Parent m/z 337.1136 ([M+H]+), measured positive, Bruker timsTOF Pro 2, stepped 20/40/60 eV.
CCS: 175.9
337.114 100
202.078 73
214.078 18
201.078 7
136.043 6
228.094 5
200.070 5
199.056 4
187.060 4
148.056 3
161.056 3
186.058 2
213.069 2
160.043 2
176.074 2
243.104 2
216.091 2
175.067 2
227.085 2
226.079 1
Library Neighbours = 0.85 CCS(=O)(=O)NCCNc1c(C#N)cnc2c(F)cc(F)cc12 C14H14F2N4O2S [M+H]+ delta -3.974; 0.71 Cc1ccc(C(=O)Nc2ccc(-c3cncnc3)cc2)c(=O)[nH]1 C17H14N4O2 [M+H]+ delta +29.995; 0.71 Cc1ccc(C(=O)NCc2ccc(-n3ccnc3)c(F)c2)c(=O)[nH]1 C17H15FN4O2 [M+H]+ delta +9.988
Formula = C15H17FN4O2S
Precursor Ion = C15H18FN4O2S+
Fragments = 228.094 C13H11FN3+, 214.078 C12H9FN3+, 202.078 C11H9FN3+, 136.043 C4H10NO2S+
Smiles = CCS(=O)(=O)NCCNc1c(C#N)cnc2c(C)cc(F)cc12
